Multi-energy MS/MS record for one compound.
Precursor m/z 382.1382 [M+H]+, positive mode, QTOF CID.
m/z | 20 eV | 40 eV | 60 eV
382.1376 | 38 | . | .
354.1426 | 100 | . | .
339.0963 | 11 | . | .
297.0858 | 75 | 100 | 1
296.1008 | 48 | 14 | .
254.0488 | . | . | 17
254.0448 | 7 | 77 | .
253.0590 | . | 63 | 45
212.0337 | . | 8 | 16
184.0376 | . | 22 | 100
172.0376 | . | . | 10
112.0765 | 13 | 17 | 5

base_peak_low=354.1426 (C17H19F3N3O2+); base_peak_high=184.0376 (C9H5F3N+)
FRAGMENTS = 354.1426 C17H19F3N3O2+; 339.0963 C16H14F3N2O3+; 297.0858 C14H12F3N2O2+; 296.1008 C14H13F3N3O+; 254.0488 C14H7FN2O2+; 254.0448 C12H7F3NO2+; 253.0590 C12H8F3N2O+; 184.0376 C9H5F3N+
FORMULA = C18H18F3N3O3
SMILES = Cc1oc(-c2cccc(C(F)(F)F)c2)nc1C(=O)N1CCNC(=O)C1(C)C
